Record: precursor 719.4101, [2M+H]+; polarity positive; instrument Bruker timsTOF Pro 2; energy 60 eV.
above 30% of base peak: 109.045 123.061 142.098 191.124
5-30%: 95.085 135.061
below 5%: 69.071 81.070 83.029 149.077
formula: C20H26FN3O2
fragments: 142.098 C6H12N3O+; 123.061 C8H8F+; 109.045 C7H6F+
smiles: C1CN(C(=O)C2(Cc3cccc(F)c3)CCCCC2)CC2CNC(=O)N12
